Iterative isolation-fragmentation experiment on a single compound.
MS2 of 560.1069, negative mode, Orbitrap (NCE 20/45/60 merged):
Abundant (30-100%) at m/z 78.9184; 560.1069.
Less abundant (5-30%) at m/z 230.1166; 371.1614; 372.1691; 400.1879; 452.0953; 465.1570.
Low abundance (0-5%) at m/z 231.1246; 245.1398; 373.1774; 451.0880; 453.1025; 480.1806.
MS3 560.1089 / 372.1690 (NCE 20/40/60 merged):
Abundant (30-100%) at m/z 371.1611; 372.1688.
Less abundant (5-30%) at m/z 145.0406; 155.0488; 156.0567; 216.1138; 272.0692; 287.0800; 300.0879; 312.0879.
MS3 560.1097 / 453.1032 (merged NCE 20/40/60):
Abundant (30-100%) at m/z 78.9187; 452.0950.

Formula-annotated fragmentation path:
C23H27BrN7O3S-, minus C2H5NO2S gives C21H22BrN6O-
Ion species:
[M-H]-
What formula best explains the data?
C23H28BrN7O3S
Report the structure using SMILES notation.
CNS(=O)(=O)c1ccccc1Nc1nc(Nc2ccc(N3CCN(C)CC3)cc2OC)ncc1Br
Which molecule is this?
ALK inhibitor 1
